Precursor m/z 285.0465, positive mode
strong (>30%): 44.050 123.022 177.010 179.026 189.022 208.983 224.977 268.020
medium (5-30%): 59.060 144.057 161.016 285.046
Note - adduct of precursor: [M+H]+. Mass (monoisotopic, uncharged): 284.0386. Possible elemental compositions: C12H13ClN2O2S (+2.1 ppm), C6H8F3N6O2P (-2.2 ppm), C11H13N2O3PS (+2.7 ppm), C10H6F6N2O (+2.8 ppm), C11H18Cl2O2S (-4.3 ppm); 29 CHNOPSFCl formulas within 5 ppm. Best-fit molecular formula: C12H13ClN2O2S. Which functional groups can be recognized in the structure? primary amine, sulfonamide, benzene ring, aryl chloride. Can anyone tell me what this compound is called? N-(2-Aminoethyl)-5-chloronaphthalene-1-sulfonamide. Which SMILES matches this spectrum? NCCNS(=O)(=O)c1cccc2c(Cl)cccc12. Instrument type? Orbitrap ID-X. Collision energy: 30% (normalized).
